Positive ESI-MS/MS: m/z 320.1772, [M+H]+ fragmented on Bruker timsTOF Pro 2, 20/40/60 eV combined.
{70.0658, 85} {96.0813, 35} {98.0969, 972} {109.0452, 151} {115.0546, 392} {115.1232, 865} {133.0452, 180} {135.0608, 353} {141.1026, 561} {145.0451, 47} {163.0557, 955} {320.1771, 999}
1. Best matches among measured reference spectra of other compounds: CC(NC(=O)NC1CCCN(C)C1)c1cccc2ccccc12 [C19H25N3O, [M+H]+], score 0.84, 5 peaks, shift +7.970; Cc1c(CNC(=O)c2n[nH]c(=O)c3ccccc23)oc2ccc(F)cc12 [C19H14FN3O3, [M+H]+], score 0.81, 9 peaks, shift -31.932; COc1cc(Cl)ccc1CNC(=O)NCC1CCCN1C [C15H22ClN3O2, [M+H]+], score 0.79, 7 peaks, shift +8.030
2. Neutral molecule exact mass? 319.1696
3. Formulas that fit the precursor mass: C17H22FN3O2 (+1.0 ppm), C10H22FN9S (-1.2 ppm), C11H24F3N3O4 (-6.2 ppm); 21 CHNOPSFCl formulas within 10 ppm
4. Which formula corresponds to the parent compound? C17H22FN3O2
5. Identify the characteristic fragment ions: 109.0452 = fluorobenzyl
6. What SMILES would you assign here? CC(NC(=O)NC1CCN(C)CC1)c1cc2cc(F)ccc2o1
7. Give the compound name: 3-[1-(5-fluoro-1-benzofuran-2-yl)ethyl]-1-(1-methylpiperidin-4-yl)urea
